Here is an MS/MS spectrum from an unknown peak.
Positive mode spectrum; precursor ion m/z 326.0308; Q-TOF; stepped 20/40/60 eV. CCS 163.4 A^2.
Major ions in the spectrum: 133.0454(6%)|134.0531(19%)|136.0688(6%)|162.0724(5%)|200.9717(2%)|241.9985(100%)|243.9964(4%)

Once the [M+H]+ adduct is accounted for, M = 326.0308 - 1.0073 = 325.0235 Da.
Elemental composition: C13H13BrFN3O, +2.8 ppm, RDBE 8.
Diagnostic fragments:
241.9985 C10H10BrFN+, loss of C3H4N2O
162.0724 C10H9FN+, loss of C3H5BrN2O
136.0688 C9H9F+, loss of C4H5BrN3O
134.0531 C9H7F+, loss of C4H7BrN3O
133.0454 C9H6F+, loss of C4H8BrN3O
The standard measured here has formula C13H13BrFN3O and structure c1(CN2CCc3c(Br)ccc(F)c3C2)nnc(C)o1.
